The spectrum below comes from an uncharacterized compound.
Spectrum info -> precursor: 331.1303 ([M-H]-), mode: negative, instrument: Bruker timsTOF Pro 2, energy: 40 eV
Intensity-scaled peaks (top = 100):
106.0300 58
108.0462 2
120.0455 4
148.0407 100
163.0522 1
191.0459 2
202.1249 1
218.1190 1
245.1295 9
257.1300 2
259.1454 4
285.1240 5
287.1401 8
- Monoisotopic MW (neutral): 332.1372
- Deduce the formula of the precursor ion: C17H19N2O5-
- Which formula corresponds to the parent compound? C17H20N2O5
- SMILES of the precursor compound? CC1CCC(NC(=O)c2ccc3c(c2)NC(=O)CO3)(C(=O)O)CC1
